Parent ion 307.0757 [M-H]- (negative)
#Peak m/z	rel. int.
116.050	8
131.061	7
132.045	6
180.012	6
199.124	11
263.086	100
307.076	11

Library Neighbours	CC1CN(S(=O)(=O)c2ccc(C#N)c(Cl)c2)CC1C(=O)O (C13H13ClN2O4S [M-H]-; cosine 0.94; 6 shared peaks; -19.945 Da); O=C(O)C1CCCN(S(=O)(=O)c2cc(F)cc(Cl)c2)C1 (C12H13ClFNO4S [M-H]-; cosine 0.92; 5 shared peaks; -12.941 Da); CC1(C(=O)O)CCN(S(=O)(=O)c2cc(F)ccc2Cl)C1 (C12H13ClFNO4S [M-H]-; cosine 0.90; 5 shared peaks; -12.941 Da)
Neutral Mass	308.0831
Candidate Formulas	C14H16N2O4S (-0.3 ppm), C9H14ClF5N4 (+0.8 ppm), C15H9FN6O (+2.6 ppm), C10H19ClF2O6 (-2.7 ppm), C6H16Cl2F2N8 (-4.3 ppm); 64 CHNOPSFCl formulas within 10 ppm
Formula	C14H16N2O4S
Neutral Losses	CO2 (carbon dioxide) to 263.086
Rdbe	8
Smiles	Cc1cc(S(=O)(=O)N2CCCC(C(=O)O)C2)ccc1C#N
Instrument	Bruker timsTOF Pro 2
Collision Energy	20/40/60 eV combined
Ccs	165.0
